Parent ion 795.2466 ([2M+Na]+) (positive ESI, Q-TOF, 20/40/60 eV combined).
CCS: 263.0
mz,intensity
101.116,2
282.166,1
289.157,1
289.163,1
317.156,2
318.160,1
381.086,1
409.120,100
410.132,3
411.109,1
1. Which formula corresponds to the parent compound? C20H22N2O4S
2. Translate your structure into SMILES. O=C1NCCc2ccc(S(=O)(=O)NCc3ccccc3OCC3CC3)cc21
3. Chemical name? N-{[2-(cyclopropylmethoxy)phenyl]methyl}-1-oxo-1,2,3,4-tetrahydroisoquinoline-7-sulfonamide
